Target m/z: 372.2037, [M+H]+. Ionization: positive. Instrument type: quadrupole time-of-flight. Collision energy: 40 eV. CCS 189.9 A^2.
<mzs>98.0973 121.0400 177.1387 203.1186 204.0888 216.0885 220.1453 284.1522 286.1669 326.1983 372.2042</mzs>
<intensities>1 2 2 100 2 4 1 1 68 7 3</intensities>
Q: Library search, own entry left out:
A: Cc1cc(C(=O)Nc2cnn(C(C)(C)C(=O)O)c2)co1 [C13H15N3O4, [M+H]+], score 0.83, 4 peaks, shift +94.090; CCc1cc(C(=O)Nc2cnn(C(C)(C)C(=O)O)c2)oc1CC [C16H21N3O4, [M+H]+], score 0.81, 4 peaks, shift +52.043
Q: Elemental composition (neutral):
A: C19H25N5O3
Q: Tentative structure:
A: C1CCCCN(c2ccc(C(=O)Nc3cnn(C(C)(C)C(=O)O)c3)cn2)C1
